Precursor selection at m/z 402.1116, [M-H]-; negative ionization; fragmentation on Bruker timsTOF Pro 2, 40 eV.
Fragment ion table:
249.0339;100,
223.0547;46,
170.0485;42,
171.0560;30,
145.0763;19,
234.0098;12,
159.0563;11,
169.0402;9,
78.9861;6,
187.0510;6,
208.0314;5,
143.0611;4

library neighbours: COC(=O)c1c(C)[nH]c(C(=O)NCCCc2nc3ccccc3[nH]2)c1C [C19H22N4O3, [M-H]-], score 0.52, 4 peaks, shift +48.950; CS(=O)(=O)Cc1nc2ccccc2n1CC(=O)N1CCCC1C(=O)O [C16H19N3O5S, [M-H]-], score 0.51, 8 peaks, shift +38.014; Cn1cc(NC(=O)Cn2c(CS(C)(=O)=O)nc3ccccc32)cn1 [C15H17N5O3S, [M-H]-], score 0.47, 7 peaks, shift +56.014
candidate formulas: C19H21N3O5S (-3.3 ppm), C12H15F2N9O5 (+6.1 ppm), C15H20F2N5O4P (-8.0 ppm); 159 CHNOPSFCl formulas within 10 ppm
formula: C19H21N3O5S
smiles: CS(=O)(=O)Cc1nc2ccccc2n1CC(=O)N1CCOCC1c1ccco1
